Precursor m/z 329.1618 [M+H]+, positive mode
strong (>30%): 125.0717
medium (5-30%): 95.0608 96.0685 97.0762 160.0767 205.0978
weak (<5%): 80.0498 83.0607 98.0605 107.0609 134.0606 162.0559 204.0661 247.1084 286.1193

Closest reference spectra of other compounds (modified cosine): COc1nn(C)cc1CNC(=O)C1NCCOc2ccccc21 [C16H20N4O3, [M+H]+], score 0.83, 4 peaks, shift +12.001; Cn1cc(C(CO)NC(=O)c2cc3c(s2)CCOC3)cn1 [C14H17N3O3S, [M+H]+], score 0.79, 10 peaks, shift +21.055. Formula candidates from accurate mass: C17H20N4O3 (+3.0 ppm), C9H24N6O5S (+5.0 ppm), C12H18F2N8O (-8.0 ppm), C11H25ClN4O5 (+9.7 ppm); 42 CHNOPSFCl formulas within 10 ppm. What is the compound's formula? C17H20N4O3. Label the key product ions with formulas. 205.0978 C11H13N2O2+, 125.0717 C6H9N2O+, 96.0685 C5H8N2+. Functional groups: amide; lactam; alcohol; benzene ring; pyrazole. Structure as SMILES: OCC(NC(=O)C1CN(C)C(=O)c2ccccc21)c1cnn(C)c1. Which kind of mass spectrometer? Bruker timsTOF Pro 2. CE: 20/40/60 eV combined. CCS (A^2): 168.0.
